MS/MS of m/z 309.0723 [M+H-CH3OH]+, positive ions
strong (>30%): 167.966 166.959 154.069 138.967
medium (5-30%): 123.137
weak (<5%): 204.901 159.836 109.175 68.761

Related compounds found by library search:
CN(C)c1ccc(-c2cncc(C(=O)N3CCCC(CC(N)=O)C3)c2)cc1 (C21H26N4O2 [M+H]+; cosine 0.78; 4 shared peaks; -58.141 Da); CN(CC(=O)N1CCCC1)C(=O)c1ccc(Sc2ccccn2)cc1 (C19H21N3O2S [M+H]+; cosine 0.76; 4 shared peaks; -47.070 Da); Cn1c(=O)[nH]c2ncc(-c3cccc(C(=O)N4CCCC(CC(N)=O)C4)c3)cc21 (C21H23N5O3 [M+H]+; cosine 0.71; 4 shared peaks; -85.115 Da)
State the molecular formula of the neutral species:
C15H20N2O3S2
Structural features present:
amide, methoxy, tertiary amine, piperazine, thiophene
What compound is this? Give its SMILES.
COC(CN1CCN(C(=O)c2cc3sccc3s2)CC1)OC
Identify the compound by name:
1-(2,2-dimethoxyethyl)-4-{thieno[3,2-b]thiophene-2-carbonyl}piperazine
Instrument:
Bruker timsTOF Pro 2
Energy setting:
40 eV
CCS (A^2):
174.7
